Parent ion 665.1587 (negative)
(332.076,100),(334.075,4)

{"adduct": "[2M-H]-", "formula": "C17H16FNO3S", "fragments": "332.076 C17H15FNO3S-", "rdbe": "10", "instrument": "Bruker timsTOF Pro 2", "collision_energy": "20 eV", "ccs": "242.0"}
